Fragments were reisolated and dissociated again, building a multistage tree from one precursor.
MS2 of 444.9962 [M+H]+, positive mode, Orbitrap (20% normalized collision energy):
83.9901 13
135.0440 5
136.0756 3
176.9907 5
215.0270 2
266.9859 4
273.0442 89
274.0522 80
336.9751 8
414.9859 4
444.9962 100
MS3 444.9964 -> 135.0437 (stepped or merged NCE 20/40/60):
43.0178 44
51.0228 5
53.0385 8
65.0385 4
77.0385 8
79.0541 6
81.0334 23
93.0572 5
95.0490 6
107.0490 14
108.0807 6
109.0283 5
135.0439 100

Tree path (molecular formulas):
C18H14BrN4O3S+ -(C10H7BrN4OS)-> C8H7O2+
Formula: C18H13BrN4O3S
Smiles: Brc1ccc(OCc2nnc3sc(C4COc5ccccc5O4)nn23)cc1
